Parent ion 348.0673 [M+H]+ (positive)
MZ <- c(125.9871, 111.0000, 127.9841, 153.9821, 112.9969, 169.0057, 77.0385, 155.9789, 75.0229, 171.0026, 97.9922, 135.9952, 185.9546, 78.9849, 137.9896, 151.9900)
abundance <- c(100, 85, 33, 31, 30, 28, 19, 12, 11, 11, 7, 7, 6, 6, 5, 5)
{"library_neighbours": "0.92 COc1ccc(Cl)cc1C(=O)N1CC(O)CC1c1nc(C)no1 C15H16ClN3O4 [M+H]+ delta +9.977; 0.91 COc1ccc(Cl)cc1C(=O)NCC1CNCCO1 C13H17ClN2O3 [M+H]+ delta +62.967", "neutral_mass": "347.0594", "candidate_formulas": "C14H18ClNO5S (+1.7 ppm), C18H12F3NOS (+2.5 ppm), C9H19Cl2N5O3S (+4.2 ppm), C10H9ClF3N9 (-6.1 ppm), C15H8F3N5O2 (-8.6 ppm); 102 CHNOPSFCl formulas within 10 ppm", "formula": "C14H18ClNO5S", "precursor_ion": "C14H19ClNO5S+", "smiles": "S(=O)(=O)(c1ccc(Cl)cc1C(=O)OC)N1CCOCC1(C)C", "instrument": "Bruker timsTOF Pro 2", "collision_energy": "60 eV", "ccs": "169.3"}
